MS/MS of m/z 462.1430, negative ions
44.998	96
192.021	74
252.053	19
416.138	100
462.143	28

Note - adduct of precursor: [M+HCOO]-
neutral_monoisotopic_mass: 417.1455
Deduce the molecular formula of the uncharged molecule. C21H24ClN3O4
Q: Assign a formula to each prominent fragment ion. 416.138 C21H23ClN3O4-
Losses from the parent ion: CH2O2 (formic acid from the adduct) to 416.138
What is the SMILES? COc1ccc(CCNC(=O)NC2CC(=O)N(c3ccc(Cl)cc3)C2)cc1OC
MS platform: Orbitrap ID-X
Which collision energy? NCE 15%
